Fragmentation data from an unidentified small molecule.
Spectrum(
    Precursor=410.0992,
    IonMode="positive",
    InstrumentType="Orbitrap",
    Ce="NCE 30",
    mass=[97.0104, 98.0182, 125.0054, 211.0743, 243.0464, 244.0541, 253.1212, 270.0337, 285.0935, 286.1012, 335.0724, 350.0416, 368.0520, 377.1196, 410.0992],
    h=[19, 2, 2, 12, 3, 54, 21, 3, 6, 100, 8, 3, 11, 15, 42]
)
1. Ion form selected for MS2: [M+H]+
2. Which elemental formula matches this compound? C21H19N3O2S2
3. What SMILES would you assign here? CC(C)N1C(=O)c2cccnc2Sc2cc(NC(=O)Cc3ccsc3)ccc21
